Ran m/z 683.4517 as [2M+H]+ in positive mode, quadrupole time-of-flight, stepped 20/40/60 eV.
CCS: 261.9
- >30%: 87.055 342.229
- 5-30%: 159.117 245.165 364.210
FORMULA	C19H27N5O
PRECURSOR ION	C38H55N10O2+
FRAGMENTS	342.229 C19H28N5O+; 245.165 C15H21N2O+; 87.055 C3H7N2O+
SMILES	CCc1nncn1CCNC(=O)NC(C)c1ccc2c(c1)CCCC2
